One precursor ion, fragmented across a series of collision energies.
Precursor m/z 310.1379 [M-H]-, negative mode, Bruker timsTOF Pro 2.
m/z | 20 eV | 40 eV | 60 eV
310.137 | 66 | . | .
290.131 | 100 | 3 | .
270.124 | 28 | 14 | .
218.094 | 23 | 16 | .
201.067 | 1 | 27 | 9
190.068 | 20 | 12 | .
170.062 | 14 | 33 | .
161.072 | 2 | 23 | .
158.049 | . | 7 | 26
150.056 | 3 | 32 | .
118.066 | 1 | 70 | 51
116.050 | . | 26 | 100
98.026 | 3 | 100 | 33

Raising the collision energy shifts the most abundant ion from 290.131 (C15H17FN3O2-) to 116.050 (C8H6N-).
What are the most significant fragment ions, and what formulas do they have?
290.131 C15H17FN3O2-; 270.124 C15H16N3O2-; 218.094 C11H12N3O2-; 201.067 C11H9N2O2-; 190.068 C8H10F2NO2-; 170.062 C11H8NO-; 161.072 C9H9N2O-; 158.049 C9H6N2O-
Identify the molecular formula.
C15H19F2N3O2
Annotation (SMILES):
CN1C(=O)CC(C(=O)NCCC(C)(F)F)C1c1cccnc1
